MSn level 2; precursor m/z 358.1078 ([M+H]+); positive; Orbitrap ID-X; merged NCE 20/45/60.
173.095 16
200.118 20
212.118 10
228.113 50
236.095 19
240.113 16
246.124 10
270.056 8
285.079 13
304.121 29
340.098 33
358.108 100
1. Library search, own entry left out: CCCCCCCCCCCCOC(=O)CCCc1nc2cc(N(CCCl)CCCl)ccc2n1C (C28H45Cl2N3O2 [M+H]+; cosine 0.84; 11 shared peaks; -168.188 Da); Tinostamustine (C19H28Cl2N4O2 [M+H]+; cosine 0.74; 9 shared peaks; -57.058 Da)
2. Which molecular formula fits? C16H21Cl2N3O2
3. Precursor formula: C16H22Cl2N3O2+
4. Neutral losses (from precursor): H2O (water) to 340.098
5. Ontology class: Organoheterocyclic compounds / Benzimidazoles
6. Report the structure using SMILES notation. Cn1c(CCCC(=O)O)nc2cc(N(CCCl)CCCl)ccc21
7. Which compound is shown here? Bendamustine
